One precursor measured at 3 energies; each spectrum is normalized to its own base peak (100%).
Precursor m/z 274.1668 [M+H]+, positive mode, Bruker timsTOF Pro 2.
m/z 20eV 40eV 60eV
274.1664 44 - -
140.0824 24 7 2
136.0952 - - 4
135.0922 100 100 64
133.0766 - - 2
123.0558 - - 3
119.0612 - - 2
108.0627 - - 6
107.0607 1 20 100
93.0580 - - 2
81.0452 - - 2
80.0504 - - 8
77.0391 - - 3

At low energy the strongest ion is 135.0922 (C8H11N2+), but at high energy 107.0607 (C6H7N2+) outgrows it.
Which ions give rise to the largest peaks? 140.0824 C6H10N3O+, 135.0922 C8H11N2+, 107.0607 C6H7N2+. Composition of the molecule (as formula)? C14H19N5O. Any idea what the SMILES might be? COc1nc(C)cc(NCc2cnn3c2CCCC3)n1.
